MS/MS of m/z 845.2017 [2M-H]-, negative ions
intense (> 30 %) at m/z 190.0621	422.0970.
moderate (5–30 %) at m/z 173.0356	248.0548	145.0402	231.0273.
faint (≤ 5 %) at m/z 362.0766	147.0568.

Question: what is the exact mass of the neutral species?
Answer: 423.1042
Question: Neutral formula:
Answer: C19H16F3N3O5
Question: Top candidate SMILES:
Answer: O=C(O)CC(NC(=O)Cn1c(=O)[nH]c2ccccc21)c1ccc(OC(F)(F)F)cc1
Question: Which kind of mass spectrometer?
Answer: Bruker timsTOF Pro 2
Question: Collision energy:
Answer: 60 eV
Question: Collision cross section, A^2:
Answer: 266.8
